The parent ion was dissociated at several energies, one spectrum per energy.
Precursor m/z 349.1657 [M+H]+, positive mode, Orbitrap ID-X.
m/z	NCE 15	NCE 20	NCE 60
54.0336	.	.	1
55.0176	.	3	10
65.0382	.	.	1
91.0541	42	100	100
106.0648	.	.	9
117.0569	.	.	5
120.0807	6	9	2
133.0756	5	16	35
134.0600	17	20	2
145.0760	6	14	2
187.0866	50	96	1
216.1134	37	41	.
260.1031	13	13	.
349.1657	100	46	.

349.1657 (C20H21N4O2+) dominates at low energy and 91.0541 (C7H7+) at high energy.
Identify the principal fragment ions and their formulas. 216.1134 C12H14N3O+; 187.0866 C11H11N2O+; 145.0760 C9H9N2+; 134.0600 C8H8NO+; 133.0756 C8H9N2+; 91.0541 C7H7+
Which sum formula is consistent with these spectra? C20H20N4O2
Which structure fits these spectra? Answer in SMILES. Cc1ccc(NC(=O)N2CC(c3nc(Cc4ccccc4)no3)C2)cc1
